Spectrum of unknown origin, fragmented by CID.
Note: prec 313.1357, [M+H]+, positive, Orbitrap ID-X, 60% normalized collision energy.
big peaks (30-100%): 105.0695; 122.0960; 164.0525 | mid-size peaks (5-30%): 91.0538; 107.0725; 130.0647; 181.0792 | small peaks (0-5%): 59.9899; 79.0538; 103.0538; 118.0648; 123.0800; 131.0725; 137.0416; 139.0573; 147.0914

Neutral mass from [M+H]+: 313.1357 - 1.0073 = 312.1284 Da.
Of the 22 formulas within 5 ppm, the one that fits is C18H20N2OS (-3.9 ppm, RDBE 10).
Assign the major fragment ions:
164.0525 C9H10NS+, loss of C9H11NO
122.0960 C8H12N+, loss of C10H9NOS
107.0725 C7H9N+, loss of C11H12NOS
105.0695 C8H9+, loss of C10H12N2OS
91.0538 C7H7+, loss of C11H14N2OS; benzyl/tropylium
Note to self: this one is Cc1cccc(NC(S)=NC(=O)CCc2ccccc2)c1C, C18H20N2OS.
